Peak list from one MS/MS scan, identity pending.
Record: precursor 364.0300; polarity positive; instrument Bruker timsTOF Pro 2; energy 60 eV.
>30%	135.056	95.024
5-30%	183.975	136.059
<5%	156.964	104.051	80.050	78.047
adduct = [M+H]+
neutral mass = 363.0219
precursor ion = C15H15BrN3O3+
fragments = 183.975 C7H7BrN+; 135.056 C7H7N2O+; 95.024 C4H3N2O+
formula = C15H14BrN3O3
rdbe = 10
groups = carboxylic acid, amide, benzene ring, pyrazole, aryl bromide
smiles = O=C(NC(C(=O)O)c1ccccc1Br)c1cnn(C2CC2)c1
